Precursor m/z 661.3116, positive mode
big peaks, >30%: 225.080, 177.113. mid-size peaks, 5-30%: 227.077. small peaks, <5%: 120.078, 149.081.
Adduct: [2M+Na]+
Formula: C18H25NO2S
Fragments: 225.080 C9H16NNaO2S+; 120.078 C6H11NNa+
Groups: amide; benzene ring
Smiles: CC(C(=O)NC1CCCCC1)S(=O)CC=Cc1ccccc1
Name: N-cyclohexyl-2-(3-phenylprop-2-ene-1-sulfinyl)propanamide
Instrument: Bruker timsTOF Pro 2
Collision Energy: 60 eV
Ccs: 267.6
